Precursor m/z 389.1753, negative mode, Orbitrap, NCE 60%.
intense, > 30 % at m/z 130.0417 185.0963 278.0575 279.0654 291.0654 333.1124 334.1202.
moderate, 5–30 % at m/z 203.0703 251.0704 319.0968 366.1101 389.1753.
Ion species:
[M-H]-
Formula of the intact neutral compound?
C25H26O4
Structure, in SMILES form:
CC(C)=CCc1cc(-c2cc(=O)c3cc(CC=C(C)C)c(O)cc3o2)ccc1O
Identify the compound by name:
Licoflavone B
